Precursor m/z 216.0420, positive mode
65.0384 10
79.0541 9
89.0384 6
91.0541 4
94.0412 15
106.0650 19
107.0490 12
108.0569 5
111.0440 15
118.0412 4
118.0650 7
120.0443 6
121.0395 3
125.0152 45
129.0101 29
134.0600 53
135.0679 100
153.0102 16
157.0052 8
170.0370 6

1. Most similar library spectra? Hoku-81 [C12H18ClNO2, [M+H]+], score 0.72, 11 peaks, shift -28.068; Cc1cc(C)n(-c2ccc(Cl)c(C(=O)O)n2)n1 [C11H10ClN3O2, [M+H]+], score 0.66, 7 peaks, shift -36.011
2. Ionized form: [M+H]+
3. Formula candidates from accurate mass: C9H10ClNO3 (-0.9 ppm), C7H6FN3O4 (+2.3 ppm), C4H11Cl2N5O (+3.1 ppm), C5H8F3N3OS (+3.3 ppm); 7 CHNOPSFCl formulas within 5 ppm
4. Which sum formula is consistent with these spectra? C9H10ClNO3
5. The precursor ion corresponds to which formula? C9H11ClNO3+
6. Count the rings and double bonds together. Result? 5
7. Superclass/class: Amino acids, peptides, and analogues
8. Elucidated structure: NC(Cc1ccc(O)c(Cl)c1)C(=O)O
9. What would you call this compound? 3-Chloro-L-tyrosine
10. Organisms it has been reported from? Homo sapiens
11. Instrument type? Orbitrap ID-X
12. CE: 60% (normalized)
